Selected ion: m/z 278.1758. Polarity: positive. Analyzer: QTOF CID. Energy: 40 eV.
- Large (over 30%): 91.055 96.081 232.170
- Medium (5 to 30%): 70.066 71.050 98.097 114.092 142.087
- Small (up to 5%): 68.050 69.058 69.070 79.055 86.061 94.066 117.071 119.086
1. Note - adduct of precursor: [M+H]+
2. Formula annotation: C16H23NO3
3. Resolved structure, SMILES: CC(C(=O)O)N1CCC(OCCCc2ccccc2)C1
